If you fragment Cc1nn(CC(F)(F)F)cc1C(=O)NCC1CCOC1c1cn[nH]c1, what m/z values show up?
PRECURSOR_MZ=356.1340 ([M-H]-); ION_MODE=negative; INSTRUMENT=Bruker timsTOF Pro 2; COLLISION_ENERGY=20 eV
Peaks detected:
HIGH [30-100%]: 137.072 [C7H9N2O-] 259.101 289.111 316.121 [C15H15FN5O2-] | LOW [0-5%]: 217.053 336.126 [C15H16F2N5O2-] 356.135 [C15H17F3N5O2-]
Ion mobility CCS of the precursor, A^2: 177.6
